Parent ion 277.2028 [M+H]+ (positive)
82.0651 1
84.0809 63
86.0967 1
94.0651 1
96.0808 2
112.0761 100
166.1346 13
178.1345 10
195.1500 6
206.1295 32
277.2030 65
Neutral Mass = 276.1950
Formula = C15H24N4O
Precursor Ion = C15H25N4O+
Fragments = 206.1295 C11H16N3O+; 112.0761 C6H10NO+; 84.0809 C5H10N+
Smiles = Cc1cnn(CC2CCCN2C(=O)CN(C)C2CC2)c1
Instrument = Bruker timsTOF Pro 2
Collision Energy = 20 eV
Ccs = 163.6
